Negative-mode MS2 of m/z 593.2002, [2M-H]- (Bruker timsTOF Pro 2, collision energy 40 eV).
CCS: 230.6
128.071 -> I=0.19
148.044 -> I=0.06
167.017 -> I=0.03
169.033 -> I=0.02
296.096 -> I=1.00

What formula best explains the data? C14H19NO4S. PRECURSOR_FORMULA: C28H37N2O8S2-. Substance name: 1-(2-phenylethanesulfonyl)piperidine-4-carboxylic acid. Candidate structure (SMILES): O=C(O)C1CCN(S(=O)(=O)CCc2ccccc2)CC1.
